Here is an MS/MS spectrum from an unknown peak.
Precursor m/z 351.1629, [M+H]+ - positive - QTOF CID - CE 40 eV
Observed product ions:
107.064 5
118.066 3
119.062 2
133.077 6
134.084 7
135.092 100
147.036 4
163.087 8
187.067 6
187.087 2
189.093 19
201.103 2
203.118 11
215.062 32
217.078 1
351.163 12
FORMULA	C20H19FN4O
SMILES	N#Cc1ccc(N2CCC(C(=O)N3CCCc4ncccc43)C2)c(F)c1
